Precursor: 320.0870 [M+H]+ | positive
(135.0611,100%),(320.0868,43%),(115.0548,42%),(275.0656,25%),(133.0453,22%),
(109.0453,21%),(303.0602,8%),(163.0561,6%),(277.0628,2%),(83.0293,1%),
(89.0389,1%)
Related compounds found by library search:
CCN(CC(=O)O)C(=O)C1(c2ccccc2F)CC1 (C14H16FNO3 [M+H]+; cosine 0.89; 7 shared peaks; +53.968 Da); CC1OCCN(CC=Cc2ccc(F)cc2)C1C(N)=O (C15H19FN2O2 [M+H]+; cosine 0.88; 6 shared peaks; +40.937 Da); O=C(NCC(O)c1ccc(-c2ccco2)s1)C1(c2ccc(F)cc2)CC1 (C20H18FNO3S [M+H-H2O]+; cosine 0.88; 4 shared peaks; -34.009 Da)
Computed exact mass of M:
319.0791
Possible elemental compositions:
C10H17F3NO5P (+0.2 ppm), C16H18NO2PS (+0.4 ppm), C9H13F4N3O5 (+1.8 ppm), C15H14FN3O2S (+2.0 ppm), C14H16ClF2NO3 (+3.3 ppm); 64 CHNOPSFCl formulas within 10 ppm
What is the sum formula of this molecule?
C15H14FN3O2S
Translate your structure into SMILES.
NC(=O)Cc1csc(NC(=O)C2(c3ccc(F)cc3)CC2)n1
Instrument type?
Bruker timsTOF Pro 2
Collision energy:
20/40/60 eV combined
Collision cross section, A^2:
173.0
